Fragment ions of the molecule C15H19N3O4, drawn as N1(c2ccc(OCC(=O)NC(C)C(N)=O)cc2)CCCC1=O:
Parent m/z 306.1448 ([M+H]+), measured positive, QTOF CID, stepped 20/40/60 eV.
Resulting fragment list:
msms = [(122.061,0.08,"C7H8NO+"),(160.076,0.22,"C10H10NO+"),(162.092,0.25,"C10H12NO+"),(178.087,0.46,"C10H12NO2+"),(190.087,0.30,"C11H12NO2+"),(204.103,0.05,"C12H14NO2+"),(261.124,1.00,"C14H17N2O3+"),(289.119,0.16,"C15H17N2O4+")]
